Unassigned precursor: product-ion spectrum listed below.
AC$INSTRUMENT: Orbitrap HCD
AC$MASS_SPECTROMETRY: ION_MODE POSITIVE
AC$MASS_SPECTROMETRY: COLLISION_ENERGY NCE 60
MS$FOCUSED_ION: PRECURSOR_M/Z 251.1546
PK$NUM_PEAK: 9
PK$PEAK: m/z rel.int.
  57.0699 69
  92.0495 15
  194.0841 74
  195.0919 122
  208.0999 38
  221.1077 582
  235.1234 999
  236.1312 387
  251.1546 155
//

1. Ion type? [M+H]+
2. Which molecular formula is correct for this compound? C17H18N2
3. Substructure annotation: benzene ring, imidazole
4. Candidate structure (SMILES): CC(C)(C)c1ccc(-c2nc3ccccc3[nH]2)cc1
